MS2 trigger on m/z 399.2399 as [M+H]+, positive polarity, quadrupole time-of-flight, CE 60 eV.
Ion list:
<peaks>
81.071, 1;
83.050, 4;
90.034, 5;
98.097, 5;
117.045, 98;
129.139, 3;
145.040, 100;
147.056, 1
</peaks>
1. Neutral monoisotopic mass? 398.2318
2. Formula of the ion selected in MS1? C22H31N4O3+
3. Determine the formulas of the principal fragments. 145.040 C8H5N2O+; 117.045 C7H5N2+; 98.097 C6H12N+; 90.034 C6H4N+; 83.050 C5H7O+
4. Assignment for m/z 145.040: C8H5N2O+
5. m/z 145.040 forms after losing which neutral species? C14H26N2O2
6. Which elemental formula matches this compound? C22H30N4O3
7. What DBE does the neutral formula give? 10
8. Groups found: amide, pyridine, piperidine
9. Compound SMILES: CN(CC1CCCN(C(=O)c2cnc3cc[nH]c3c2)C1)C(=O)CCC1CCOC1
